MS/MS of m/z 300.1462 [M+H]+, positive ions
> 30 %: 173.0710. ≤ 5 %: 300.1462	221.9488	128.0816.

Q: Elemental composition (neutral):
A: C15H17N5O2
Q: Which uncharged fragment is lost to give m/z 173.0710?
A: C5H9N3O
Q: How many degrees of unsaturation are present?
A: 10
Q: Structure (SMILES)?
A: c12ccccc1nc(CCn1cc(CC(C)O)nn1)[nH]c2=O
Q: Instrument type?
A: Orbitrap ID-X
Q: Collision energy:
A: NCE 20
